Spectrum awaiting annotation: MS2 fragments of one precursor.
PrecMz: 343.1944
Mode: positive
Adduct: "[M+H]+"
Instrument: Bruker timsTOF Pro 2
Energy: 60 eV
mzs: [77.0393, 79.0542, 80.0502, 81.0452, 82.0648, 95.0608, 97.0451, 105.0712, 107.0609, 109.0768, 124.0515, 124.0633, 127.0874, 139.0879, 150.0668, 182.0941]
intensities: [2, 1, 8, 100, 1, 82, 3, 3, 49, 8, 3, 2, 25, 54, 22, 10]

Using [M+H]+, the arithmetic 343.1944 - 1.0073 gives 342.1871 Da for M.
Mass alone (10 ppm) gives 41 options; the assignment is C16H24F2N4O2, error +1.1 ppm, RDBE 6.
Key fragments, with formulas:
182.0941 C8H12N3O2+, loss of C8H13F2N
127.0874 C6H11N2O+, loss of C10H14F2N2O
107.0609 C6H7N2+, loss of C10H18F2N2O2
95.0608 C5H7N2+, loss of C11H18F2N2O2
81.0452 C4H5N2+, loss of C12H20F2N2O2
Result: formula C16H24F2N4O2, SMILES COCCn1cc(CNC(=O)NC2CCC3(CC2)CC3(F)F)cn1
